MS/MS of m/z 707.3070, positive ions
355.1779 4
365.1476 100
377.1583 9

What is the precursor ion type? [2M+Na]+
What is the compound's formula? C19H22N2O4
Peak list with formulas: 365.1476 C19H22N2NaO4+
Instrument: Bruker timsTOF Pro 2
Which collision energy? 20 eV
CCS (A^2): 254.7
